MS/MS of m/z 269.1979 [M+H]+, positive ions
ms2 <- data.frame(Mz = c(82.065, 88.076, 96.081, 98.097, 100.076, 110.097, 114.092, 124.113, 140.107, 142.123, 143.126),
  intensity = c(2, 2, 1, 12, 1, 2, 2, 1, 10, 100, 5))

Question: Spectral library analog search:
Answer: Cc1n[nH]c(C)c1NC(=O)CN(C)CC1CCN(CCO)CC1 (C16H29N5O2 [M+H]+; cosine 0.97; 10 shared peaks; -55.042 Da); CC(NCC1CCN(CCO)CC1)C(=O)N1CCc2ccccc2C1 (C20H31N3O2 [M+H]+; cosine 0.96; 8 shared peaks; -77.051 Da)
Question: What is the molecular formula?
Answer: C13H24N4O2
Question: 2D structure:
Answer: CCc1nc(CNCC2CCN(CCO)CC2)no1
Question: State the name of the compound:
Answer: 2-[4-({[(5-ethyl-1,2,4-oxadiazol-3-yl)methyl]amino}methyl)piperidin-1-yl]ethan-1-ol
Question: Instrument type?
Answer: Bruker timsTOF Pro 2
Question: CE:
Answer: 40 eV
Question: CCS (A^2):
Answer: 161.5
